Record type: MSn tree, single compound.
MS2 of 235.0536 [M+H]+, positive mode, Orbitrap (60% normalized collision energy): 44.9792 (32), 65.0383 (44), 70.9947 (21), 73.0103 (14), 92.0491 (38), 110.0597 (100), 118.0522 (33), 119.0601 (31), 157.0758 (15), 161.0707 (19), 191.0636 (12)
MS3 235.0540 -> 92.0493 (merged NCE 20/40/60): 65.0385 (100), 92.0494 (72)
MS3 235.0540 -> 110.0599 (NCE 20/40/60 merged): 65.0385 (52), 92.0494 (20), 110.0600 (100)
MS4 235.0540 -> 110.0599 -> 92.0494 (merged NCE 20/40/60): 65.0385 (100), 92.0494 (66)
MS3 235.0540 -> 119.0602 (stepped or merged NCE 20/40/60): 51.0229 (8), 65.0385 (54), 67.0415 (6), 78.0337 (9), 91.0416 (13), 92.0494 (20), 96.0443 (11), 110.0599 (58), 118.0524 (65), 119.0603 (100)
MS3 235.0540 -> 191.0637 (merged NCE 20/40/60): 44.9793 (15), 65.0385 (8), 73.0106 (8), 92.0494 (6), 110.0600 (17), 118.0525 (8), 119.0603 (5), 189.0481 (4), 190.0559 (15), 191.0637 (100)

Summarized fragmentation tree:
C11H11N2O2S+ -(C5H5NO2S)-> C6H6N+
C11H11N2O2S+ -(CO2)-> C10H11N2S+
Empirical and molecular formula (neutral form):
C11H10N2O2S
Structure, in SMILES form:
C(c1ccccn1)c1nc(C)c(C(=O)O)s1
What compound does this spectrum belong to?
4-methyl-2-(pyridin-2-ylmethyl)-1,3-thiazole-5-carboxylic acid
